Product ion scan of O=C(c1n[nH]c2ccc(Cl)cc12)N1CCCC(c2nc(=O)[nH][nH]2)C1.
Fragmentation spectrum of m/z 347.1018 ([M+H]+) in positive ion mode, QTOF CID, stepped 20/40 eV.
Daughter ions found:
347.102 56 C15H16ClN6O2+
198.034 6
179.001 100 C8H4ClN2O+
169.108 59 C7H13N4O+
140.082 6 C6H10N3O+
123.996 12
122.999 6
112.051 6 C4H6N3O+
